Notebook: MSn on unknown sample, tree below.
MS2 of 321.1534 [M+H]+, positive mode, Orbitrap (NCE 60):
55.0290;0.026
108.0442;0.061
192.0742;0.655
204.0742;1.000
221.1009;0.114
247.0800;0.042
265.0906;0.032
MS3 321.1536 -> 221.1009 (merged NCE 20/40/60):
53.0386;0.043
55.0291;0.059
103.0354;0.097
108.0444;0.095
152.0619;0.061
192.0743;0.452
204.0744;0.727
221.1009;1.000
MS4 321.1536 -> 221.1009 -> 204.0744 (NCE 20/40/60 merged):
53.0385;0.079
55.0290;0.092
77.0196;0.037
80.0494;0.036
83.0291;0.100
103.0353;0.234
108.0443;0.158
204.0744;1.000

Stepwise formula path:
C13H20F3N4O2+ -(C5H8O2)-> C8H12F3N4+ -(H3N)-> C8H9F3N3+
1. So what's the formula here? C13H19F3N4O2
2. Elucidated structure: CC(C)(C)OC(=O)NCc1nnc2n1CC(C(F)(F)F)CC2
